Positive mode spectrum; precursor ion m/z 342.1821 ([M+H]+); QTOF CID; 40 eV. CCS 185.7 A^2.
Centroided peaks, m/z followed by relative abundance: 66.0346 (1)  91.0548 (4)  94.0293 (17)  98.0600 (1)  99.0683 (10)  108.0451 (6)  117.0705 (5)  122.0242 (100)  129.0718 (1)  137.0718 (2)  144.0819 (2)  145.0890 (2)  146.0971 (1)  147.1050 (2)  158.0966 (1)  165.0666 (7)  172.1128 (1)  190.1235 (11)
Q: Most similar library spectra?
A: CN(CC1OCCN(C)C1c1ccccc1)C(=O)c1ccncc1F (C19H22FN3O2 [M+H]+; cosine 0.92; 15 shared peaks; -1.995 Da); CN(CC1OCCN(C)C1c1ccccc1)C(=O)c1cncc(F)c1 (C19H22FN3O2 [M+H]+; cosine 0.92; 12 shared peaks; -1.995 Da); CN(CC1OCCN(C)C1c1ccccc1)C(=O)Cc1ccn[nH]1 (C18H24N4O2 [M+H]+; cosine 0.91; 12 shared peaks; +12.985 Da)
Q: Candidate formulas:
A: C13H29Cl2N5O (-0.3 ppm), C19H23N3O3 (+2.6 ppm), C14H24ClN7O (+5.1 ppm), C14H23F4N3O2 (+6.4 ppm), C12H28N3O6P (+9.5 ppm); 41 CHNOPSFCl formulas within 10 ppm
Q: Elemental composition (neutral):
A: C19H23N3O3
Q: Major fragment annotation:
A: 190.1235 C12H16NO+; 122.0242 C6H4NO2+; 94.0293 C5H4NO+
Q: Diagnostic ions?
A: 91.0548 = benzyl/tropylium
Q: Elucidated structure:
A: CN(CC1OCCN(C)C1c1ccccc1)C(=O)c1cc[nH]c(=O)c1
